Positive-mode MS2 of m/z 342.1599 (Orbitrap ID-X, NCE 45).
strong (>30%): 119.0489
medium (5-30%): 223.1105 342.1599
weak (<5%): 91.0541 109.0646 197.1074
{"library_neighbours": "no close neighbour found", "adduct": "[M+H]+", "candidate_formulas": "C22H19N3O (-0.6 ppm), C11H21F6N3O2 (-3.4 ppm), C15H16FN9 (+4.0 ppm); 23 CHNOPSFCl formulas within 5 ppm", "formula": "C22H19N3O", "fragments": "119.0489 C8H7O+", "smiles": "Cc1cccc(C(=O)Nc2c(-c3ccccc3)nc3cc(C)ccn23)c1"}
